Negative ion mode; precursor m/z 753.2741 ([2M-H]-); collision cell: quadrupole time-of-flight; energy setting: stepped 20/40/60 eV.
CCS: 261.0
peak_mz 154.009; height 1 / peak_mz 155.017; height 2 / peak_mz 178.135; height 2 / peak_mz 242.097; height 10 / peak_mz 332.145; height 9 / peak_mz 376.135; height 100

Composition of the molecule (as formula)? C18H23N3O4S. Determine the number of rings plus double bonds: 9. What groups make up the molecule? carboxylic acid, sulfonamide, benzene ring, pyrazole. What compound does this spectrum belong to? 3-{[5-cyclopropyl-1-(2-methylpropyl)-1H-pyrazol-4-yl]sulfamoyl}-4-methylbenzoic acid. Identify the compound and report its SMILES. Cc1ccc(C(=O)O)cc1S(=O)(=O)Nc1cnn(CC(C)C)c1C1CC1.
